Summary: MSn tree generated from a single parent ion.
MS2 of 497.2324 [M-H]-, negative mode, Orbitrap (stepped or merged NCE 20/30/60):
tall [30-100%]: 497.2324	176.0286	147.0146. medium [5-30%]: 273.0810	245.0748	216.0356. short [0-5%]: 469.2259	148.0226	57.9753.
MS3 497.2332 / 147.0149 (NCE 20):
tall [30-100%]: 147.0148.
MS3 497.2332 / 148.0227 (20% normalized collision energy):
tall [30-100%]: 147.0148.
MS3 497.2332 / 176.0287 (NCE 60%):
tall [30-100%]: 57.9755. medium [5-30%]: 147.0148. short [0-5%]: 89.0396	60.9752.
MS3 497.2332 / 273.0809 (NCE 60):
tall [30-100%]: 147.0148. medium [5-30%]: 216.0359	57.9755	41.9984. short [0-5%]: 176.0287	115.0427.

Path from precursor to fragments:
C25H33N6O3S-, minus C17H27N3O3 gives C8H6N3S-
C25H33N6O3S-, minus C12H20N2O2 gives C13H13N4OS-
Formula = C25H34N6O3S
Class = Amino acids, peptides, and analogues
Smiles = CNC(C)C(=O)NC(C(=O)N1CCCC1C(=O)Nc1snnc1-c1ccccc1)C1CCCCC1
